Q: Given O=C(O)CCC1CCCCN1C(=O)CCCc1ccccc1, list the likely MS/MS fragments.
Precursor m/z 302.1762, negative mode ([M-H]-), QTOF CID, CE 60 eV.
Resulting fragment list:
156.103 (100, C8H14NO2-), 110.097 (92, C7H12N-), 138.093 (34, C8H12NO-), 136.075 (29, C8H10NO-), 108.082 (17, C7H10N-), 91.055 (16, C7H7-)
